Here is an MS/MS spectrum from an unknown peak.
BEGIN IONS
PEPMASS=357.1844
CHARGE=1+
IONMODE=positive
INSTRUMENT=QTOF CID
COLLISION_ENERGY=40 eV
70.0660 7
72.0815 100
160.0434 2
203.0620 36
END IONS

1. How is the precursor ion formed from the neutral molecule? [M+H]+
2. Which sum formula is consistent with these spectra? C18H21FN6O
3. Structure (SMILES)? Cc1cc(C(=O)Nc2cnn(CCN(C)C)c2)nn1-c1ccc(F)cc1
